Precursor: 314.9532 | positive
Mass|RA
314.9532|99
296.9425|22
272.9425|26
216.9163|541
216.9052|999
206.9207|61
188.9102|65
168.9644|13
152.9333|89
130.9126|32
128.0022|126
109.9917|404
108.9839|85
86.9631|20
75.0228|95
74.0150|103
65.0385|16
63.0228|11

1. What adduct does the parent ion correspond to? [M+H]+
2. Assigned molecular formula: C11H8BrClN2O2
3. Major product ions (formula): 216.9052 C7H3BrClO+; 152.9333 C6H2Br+; 109.9917 C6H3Cl+; 75.0228 C6H3+; 74.0150 C6H2+
4. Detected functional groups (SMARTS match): amide, benzene ring, aryl chloride, aryl bromide
5. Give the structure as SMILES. Cc1cc(NC(=O)c2cc(Br)ccc2Cl)no1
6. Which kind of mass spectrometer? Orbitrap ID-X, MSn scans merged into one pseudo-MS2
7. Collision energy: NCE 20/30/40/60 merged
